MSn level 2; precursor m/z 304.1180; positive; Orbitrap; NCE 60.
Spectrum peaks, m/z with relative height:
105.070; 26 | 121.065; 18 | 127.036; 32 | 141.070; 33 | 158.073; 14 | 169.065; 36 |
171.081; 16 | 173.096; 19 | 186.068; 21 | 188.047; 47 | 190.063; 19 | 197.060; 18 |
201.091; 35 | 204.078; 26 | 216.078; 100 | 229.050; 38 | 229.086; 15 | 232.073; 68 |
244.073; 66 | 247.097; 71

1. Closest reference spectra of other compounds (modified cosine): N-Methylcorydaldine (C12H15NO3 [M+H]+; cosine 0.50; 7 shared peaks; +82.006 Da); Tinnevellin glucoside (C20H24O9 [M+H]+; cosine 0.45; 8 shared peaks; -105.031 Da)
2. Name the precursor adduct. [M+H]+
3. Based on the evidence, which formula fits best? C16H17NO5
4. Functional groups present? amide, methoxy, benzene ring
5. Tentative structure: COc1ccc2c3c(c(=O)oc2c1OCC(N)=O)CCCC3
6. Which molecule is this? 2-[(3-methoxy-6-oxo-7,8,9,10-tetrahydro-6H-benzo[c]chromen-4-yl)oxy]acetamide
